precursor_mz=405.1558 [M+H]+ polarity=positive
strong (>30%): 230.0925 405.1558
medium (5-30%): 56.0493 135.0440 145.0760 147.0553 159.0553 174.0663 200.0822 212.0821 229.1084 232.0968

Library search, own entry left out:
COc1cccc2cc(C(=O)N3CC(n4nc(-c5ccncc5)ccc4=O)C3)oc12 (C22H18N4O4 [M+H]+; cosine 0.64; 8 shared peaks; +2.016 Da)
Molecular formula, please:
C22H20N4O4
Fragment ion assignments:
232.0968 C13H14NO3+; 212.0821 C12H10N3O+; 174.0663 C9H8N3O+
RDB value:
15
What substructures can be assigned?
amide; benzene ring; pyridine
In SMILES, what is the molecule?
O=C(CC1COc2ccccc2O1)N1CC(n2nc(-c3ccncc3)ccc2=O)C1
Instrument:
Orbitrap ID-X
CE:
merged NCE 20/30/60
